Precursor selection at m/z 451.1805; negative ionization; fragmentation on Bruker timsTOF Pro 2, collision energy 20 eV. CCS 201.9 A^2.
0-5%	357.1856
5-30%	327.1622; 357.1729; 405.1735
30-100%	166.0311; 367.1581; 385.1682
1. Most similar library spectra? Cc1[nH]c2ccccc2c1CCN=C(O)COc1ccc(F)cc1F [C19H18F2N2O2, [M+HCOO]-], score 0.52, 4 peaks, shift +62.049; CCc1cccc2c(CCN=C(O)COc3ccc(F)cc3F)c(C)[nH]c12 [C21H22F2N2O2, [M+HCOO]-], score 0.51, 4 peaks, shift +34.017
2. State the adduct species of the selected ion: [M+HCOO]-
3. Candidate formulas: C20H24F2N4O3 (+1.6 ppm), C20H33ClFO3P (-4.2 ppm), C21H31N2O2PS (-5.1 ppm); 124 CHNOPSFCl formulas within 10 ppm
4. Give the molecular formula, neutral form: C20H24F2N4O3
5. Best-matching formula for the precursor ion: C21H25F2N4O5-
6. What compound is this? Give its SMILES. CC(C)NC(=O)c1cnn2c1CC(CNC(=O)COc1ccc(F)cc1F)CC2
